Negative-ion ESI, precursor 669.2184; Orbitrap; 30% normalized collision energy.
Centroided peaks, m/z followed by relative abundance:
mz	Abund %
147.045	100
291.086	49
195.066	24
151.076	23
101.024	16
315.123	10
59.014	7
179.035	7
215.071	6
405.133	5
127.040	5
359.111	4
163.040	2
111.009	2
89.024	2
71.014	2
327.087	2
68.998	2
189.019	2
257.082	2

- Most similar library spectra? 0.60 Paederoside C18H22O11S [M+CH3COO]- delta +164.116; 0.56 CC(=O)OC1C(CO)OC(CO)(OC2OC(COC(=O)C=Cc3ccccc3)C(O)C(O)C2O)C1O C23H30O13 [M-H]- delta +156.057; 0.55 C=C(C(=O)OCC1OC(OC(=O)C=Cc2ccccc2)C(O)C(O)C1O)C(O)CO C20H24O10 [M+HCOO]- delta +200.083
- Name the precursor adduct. [M-H]-
- Give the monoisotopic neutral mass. 670.2262
- So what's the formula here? C34H38O14
- Do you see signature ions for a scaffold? 59.014 = acetate or sugar cross-ring ion
- Which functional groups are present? ester; phenol; alcohol; methoxy; glycoside; benzene ring
- Tentative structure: COC(=O)C1=COC(OC2OC(CO)C(O)C(O)C2O)C(=CCOC(=O)C=Cc2ccccc2)C1CC(=O)OCCc1ccc(O)cc1
